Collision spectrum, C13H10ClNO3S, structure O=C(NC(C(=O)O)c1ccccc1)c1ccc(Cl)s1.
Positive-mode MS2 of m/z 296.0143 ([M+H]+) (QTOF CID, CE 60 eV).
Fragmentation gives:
{"peaks": {"72.9838": 1.00, "144.9511": [0.94, "C5H2ClOS+"], "79.0537": [0.39, "C6H7+"], "116.9573": [0.28, "C4H2ClS+"], "78.0435": 0.05, "145.9448": 0.04}}
